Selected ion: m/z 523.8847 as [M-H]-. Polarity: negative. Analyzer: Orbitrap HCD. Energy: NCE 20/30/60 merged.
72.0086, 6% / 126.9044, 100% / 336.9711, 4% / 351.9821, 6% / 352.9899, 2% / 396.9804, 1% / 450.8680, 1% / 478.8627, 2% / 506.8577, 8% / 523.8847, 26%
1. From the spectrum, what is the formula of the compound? C15H13I2NO4
2. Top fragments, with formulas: 506.8577 C15H9I2O4-, 351.9821 C14H11INO2-, 336.9711 C14H10IO2-, 126.9044 I-, 72.0086 C2H2NO2-
3. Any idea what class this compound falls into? Organic acids and derivatives > Carboxylic acids and derivatives > Amino acids, peptides, and analogues
4. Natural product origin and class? Amino acids and Peptides; Small peptides
5. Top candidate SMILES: c1c(Oc2ccc(CC(N)C(=O)O)cc2I)ccc(O)c1I
6. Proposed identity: 3,3'-Diiodo-L-thyronine
7. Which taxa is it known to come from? Homo sapiens
